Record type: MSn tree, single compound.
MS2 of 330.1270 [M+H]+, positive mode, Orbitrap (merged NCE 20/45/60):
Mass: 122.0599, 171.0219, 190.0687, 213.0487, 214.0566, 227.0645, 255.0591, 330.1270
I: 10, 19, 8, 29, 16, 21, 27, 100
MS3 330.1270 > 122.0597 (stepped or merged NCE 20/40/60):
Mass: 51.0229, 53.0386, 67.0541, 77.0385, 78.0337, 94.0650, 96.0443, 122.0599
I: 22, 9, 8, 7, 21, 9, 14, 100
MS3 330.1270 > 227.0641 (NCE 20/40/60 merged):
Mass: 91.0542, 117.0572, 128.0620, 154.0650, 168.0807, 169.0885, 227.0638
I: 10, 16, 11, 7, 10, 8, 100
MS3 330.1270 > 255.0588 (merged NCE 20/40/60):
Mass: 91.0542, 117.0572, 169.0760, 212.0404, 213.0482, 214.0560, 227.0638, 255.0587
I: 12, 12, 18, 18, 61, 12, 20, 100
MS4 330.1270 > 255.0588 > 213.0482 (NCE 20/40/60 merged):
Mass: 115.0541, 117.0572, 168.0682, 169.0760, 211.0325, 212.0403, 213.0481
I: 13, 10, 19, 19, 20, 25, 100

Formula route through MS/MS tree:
C17H20N3O2S+ -(C4H9NO2)-> C13H11N2S+
C17H20N3O2S+ -(C3H9NO)-> C14H11N2OS+ -(C2H2O)-> C12H9N2S+
1. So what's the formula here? C17H19N3O2S
2. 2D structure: COCCNC(=O)CCc1csc2nc(-c3ccccc3)cn12
